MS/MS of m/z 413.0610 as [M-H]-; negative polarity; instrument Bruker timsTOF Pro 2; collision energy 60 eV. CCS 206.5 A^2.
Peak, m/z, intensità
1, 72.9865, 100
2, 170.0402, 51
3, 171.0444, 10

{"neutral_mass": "414.0684", "candidate_formulas": "C17H20Cl2N4O2S (-0.3 ppm), C18H9F3N6O3 (-1.3 ppm), C18H12ClF5N4 (+2.9 ppm); 285 CHNOPSFCl formulas within 10 ppm", "formula": "C17H20Cl2N4O2S", "fragments": "170.0402 C6H8N3OS-", "smiles": "CC(C)(CNC(=O)Nc1nnc(C2CCCO2)s1)c1ccc(Cl)c(Cl)c1"}
